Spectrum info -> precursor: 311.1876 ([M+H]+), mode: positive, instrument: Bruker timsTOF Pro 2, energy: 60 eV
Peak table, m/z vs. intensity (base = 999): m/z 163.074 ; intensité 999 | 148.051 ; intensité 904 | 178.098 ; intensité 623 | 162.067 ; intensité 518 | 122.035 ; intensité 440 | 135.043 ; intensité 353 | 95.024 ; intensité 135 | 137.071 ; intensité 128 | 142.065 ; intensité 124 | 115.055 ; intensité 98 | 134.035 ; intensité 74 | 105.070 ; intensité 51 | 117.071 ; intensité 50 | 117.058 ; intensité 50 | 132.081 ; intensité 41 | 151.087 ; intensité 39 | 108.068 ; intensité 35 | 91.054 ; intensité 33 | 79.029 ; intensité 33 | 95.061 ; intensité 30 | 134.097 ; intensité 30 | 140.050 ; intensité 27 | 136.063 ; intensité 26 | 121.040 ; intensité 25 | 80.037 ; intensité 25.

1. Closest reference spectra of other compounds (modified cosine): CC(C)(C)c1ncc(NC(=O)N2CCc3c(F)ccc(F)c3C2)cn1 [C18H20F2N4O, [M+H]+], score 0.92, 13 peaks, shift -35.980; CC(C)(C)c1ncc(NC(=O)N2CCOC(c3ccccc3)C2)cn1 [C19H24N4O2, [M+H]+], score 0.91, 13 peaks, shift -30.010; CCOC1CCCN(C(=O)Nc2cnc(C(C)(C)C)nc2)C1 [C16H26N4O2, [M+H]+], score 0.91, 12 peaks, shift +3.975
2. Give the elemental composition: C18H22N4O
3. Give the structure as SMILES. O=C(Nc1cnc(C(C)(C)C)nc1)N1CCc2ccccc2C1
4. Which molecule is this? N-(2-tert-butylpyrimidin-5-yl)-1,2,3,4-tetrahydroisoquinoline-2-carboxamide
